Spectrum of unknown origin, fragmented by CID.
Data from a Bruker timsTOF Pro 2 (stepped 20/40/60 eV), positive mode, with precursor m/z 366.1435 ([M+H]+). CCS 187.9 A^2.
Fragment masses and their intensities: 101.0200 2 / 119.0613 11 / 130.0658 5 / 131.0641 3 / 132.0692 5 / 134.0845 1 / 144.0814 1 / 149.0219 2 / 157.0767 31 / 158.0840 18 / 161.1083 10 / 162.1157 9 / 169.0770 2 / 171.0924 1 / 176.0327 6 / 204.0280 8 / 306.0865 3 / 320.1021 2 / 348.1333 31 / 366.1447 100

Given [M+H]+, one obtains M = 366.1435 - 1.0073 = 365.1362 Da.
Accurate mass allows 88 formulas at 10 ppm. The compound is C18H18F3N3O2 (+3.0 ppm, 10 rings plus double bonds).
Going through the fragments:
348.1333 C18H17F3N3O+, loss of water (H2O)
204.0280 C8H5F3NO2+, loss of C10H14N2
176.0327 C7H5F3NO+, loss of C11H14N2O
162.1157 C10H14N2+, loss of C8H5F3NO2
158.0840 C10H10N2+, loss of C8H9F3NO2
Possible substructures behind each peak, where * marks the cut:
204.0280 *C(=O)c1ccnc(OCC(F)(F)F)c1
176.0327 *c1ccnc(OCC(F)(F)F)c1
162.1157 *Nc1ccccc1N1CCCC1
Conclusion: N-[2-(pyrrolidin-1-yl)phenyl]-2-(2,2,2-trifluoroethoxy)pyridine-4-carboxamide, C18H18F3N3O2, O=C(Nc1ccccc1N1CCCC1)c1ccnc(OCC(F)(F)F)c1.
